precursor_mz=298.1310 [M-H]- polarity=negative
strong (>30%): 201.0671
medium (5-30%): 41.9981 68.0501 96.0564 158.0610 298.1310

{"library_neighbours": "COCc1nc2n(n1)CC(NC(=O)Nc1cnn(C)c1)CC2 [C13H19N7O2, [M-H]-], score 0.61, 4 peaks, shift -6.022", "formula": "C15H17N5O2", "diagnostic_ions": "41.9981 = cyanate", "groups": "amide, benzene ring", "smiles": "CCn1nncc1C(=O)N1Cc2ccccc2CC1C(N)=O", "instrument": "Orbitrap ID-X", "collision_energy": "15% (normalized)"}
